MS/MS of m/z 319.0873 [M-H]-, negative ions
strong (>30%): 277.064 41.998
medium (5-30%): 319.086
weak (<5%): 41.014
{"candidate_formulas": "C12H10F2N8O (0.0 ppm), C14H16N4O3S (+0.8 ppm), C12H18F2N4S2 (+1.5 ppm), C11H14F2N4O5 (+4.2 ppm); 38 CHNOPSFCl formulas within 5 ppm", "formula": "C14H16N4O3S", "fragments": "41.998 CNO-", "name": "Eniporide", "smiles": "c1ccn(-c2cc(C)c(C(=O)N=C(N)N)cc2S(C)(=O)=O)c1", "instrument": "Orbitrap ID-X", "collision_energy": "NCE 20"}
